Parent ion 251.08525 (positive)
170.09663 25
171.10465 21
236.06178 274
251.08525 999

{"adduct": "[M+H]+", "candidate_formulas": "C10H8F2N6 (+0.5 ppm), C20H10 (-1.1 ppm), C12H14N2O2S (+1.5 ppm), C11H16ClFO3 (+3.1 ppm); 10 CHNOPSFCl formulas within 5 ppm", "formula": "C12H14N2O2S", "neutral_losses": "CH3 (a methyl radical) to 236.06178", "rdbe": "7", "class": "Naphthalene sulfonic acids and derivatives", "smiles": "CN(C)c1cccc2c(S(N)(=O)=O)cccc12", "name": "Dansylamide", "instrument": "Orbitrap ID-X", "collision_energy": "NCE 20%"}
